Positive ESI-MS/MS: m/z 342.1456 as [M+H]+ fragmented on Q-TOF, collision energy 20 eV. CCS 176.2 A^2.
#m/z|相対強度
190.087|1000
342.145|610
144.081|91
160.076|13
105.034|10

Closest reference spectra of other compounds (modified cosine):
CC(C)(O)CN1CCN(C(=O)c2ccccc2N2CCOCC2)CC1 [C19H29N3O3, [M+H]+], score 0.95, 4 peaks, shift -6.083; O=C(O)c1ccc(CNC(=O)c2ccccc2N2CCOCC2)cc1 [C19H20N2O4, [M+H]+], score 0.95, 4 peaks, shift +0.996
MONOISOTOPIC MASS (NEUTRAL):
341.1376
So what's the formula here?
C18H19N3O4
Report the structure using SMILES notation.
O=C(NCc1ccccc1[N+](=O)[O-])c1ccccc1N1CCOCC1
